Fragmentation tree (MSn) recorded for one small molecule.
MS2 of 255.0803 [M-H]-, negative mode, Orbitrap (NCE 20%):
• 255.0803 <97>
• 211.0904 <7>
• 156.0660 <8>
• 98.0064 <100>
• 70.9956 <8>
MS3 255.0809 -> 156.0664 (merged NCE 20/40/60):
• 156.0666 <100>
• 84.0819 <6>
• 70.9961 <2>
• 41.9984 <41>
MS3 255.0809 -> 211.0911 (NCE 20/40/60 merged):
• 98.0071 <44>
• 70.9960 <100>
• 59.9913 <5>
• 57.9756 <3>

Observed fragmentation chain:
C11H15N2O3S- -(C4H5NS)-> C7H10NO3-
C11H15N2O3S- -(CO2)-> C10H15N2OS-
Elemental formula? C11H16N2O3S. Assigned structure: Cc1ncsc1C(=O)NC(C(=O)O)C(C)(C)C.
